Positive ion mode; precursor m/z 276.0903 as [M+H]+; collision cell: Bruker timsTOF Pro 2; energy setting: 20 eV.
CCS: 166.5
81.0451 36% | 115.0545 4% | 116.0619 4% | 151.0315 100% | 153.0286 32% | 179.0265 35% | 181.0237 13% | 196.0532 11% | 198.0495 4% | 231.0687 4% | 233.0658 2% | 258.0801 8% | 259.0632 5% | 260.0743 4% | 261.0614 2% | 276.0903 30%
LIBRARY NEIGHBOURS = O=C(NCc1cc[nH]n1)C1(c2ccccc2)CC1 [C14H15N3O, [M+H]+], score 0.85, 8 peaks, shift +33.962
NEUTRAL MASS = 275.0825
FORMULA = C14H14ClN3O
FRAGMENTS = 258.0801 C14H13ClN3+; 196.0532 C10H11ClNO+; 179.0265 C10H8ClO+; 151.0315 C9H8Cl+; 81.0451 C4H5N2+
SMILES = c1c(Cl)cccc1C1(C(=O)NCc2cc[nH]n2)CC1
